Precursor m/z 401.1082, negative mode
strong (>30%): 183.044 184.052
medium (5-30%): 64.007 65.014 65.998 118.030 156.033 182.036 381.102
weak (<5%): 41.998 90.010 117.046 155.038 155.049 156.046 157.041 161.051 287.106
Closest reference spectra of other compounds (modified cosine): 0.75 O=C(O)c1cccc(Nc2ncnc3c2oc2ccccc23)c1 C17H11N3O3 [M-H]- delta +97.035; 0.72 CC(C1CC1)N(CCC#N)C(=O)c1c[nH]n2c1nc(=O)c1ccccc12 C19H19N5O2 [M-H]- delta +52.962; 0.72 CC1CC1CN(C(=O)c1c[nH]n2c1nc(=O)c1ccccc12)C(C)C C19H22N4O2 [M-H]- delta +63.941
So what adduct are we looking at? [M-H]-
Assigned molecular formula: C19H19FN4O3S
Class-specific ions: 41.998 = cyanate
What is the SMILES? CNS(=O)(=O)c1cccc(C(C)NC(=O)c2cn[nH]c2-c2ccccc2F)c1
Instrument: Orbitrap ID-X, MSn scans merged into one pseudo-MS2
CE: NCE 20/30/40/60 merged
